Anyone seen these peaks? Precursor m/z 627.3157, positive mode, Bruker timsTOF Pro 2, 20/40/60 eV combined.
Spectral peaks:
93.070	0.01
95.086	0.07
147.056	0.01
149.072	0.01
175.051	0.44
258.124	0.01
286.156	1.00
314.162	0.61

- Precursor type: [2M+H]+
- Formula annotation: C16H19N5O2
- Identify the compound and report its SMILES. n1cn(-c2cc(C(=O)N3CCC4(CCC4)C3)ccc2OC)nn1
